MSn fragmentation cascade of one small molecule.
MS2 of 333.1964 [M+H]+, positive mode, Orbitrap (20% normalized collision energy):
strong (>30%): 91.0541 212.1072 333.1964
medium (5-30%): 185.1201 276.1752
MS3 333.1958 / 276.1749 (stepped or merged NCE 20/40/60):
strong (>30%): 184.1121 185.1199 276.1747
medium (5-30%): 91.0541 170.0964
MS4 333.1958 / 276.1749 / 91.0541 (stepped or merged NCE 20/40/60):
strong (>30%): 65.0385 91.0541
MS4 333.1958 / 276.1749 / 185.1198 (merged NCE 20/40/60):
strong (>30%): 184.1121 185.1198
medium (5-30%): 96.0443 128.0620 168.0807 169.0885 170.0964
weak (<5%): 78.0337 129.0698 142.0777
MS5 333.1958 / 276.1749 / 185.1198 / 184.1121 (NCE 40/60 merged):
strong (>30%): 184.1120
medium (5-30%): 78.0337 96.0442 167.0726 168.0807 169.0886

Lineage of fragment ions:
C22H25N2O+, minus C2H3NO gives C20H22N+, minus C13H15N gives C7H7+
C22H25N2O+, minus C2H3NO gives C20H22N+, minus C7H7 gives C13H15N+, minus H gives C13H14N+
{"formula": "C22H24N2O", "smiles": "Cc1cc(-c2cc(C(=O)N(C)Cc3ccccc3)c(C)[nH]2)ccc1C"}
